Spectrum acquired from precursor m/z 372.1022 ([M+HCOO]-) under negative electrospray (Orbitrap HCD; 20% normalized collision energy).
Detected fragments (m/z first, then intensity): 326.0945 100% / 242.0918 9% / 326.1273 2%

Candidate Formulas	C17H17N3O2S (-0.5 ppm), C10H17N9S2 (-2.6 ppm), C11H23Cl2N5S (-3.4 ppm), C10H20ClFN5O2P (+3.9 ppm); 29 CHNOPSFCl formulas within 5 ppm
Formula	C17H17N3O2S
Class	Organoheterocyclic compounds > Indoles and derivatives > Indolecarboxylic acids and derivatives
Smiles	O=C(NCCCNC(=O)c1cccs1)c1cc2ccccc2[nH]1
